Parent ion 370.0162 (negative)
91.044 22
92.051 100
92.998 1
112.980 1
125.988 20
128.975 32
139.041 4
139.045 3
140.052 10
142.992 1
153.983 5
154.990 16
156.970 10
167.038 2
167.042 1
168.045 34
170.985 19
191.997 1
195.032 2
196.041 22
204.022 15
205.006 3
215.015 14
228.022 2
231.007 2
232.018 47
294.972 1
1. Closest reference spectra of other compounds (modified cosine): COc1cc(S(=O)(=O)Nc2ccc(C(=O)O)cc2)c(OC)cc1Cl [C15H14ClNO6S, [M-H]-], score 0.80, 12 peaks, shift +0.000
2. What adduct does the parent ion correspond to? [M-H]-
3. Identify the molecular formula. C15H14ClNO6S
4. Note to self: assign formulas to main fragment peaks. 154.990 C7H4ClO2-, 92.051 C6H6N-, 91.044 C6H5N-
5. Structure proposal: COc1cc(S(=O)(=O)Nc2ccccc2C(=O)O)c(OC)cc1Cl
6. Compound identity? 2-(4-chloro-2,5-dimethoxybenzenesulfonamido)benzoic acid
7. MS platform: Bruker timsTOF Pro 2
8. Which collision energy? 60 eV
9. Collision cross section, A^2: 176.1
